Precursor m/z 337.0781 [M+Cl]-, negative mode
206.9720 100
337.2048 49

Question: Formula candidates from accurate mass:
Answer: C16H18N2O2S (-0.7 ppm), C10H17F3N2O5 (-0.9 ppm), C13H22ClF3S (+1.4 ppm), C16H15F5 (-2.3 ppm); 24 CHNOPSFCl formulas within 5 ppm
Question: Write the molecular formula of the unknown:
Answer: C16H18N2O2S
Question: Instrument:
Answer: Orbitrap ID-X
Question: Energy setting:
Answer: NCE 20
